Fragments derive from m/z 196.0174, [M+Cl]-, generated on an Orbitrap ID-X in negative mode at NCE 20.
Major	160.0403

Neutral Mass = 161.0477
Formula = C9H7NO2
Neutral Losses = ClH (hydrogen chloride) to 160.0403
Class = Indoles and derivatives / Hydroxyindoles
Np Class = Alkaloids > Tryptophan alkaloids
Smiles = O=Cc1c[nH]c2cccc(O)c12
Name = 4-hydroxy-1H-indole-3-carbaldehyde
Reported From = Arabidopsis thaliana
